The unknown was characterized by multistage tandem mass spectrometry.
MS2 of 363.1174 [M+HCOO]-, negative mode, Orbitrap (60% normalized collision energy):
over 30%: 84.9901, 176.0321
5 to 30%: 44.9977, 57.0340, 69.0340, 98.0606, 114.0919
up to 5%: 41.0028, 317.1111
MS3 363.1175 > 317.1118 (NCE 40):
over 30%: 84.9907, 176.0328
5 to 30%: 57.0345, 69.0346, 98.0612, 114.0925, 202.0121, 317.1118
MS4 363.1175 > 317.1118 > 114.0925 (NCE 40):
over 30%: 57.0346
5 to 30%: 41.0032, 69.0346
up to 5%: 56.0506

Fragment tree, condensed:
C15H18F3N2O5- -(CH2O2)-> C14H16F3N2O3- -(C8H4F3NO2)-> C6H12NO-
Proposed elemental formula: C14H17F3N2O3. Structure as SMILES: CC1(O)CCN(C(=O)Nc2ccc(OC(F)(F)F)cc2)CC1.
